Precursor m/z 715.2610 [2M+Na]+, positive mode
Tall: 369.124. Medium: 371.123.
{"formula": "C18H22N2O3S", "fragments": "369.124 C18H22N2NaO3S+", "instrument": "Bruker timsTOF Pro 2", "collision_energy": "40 eV", "ccs": "251.7"}
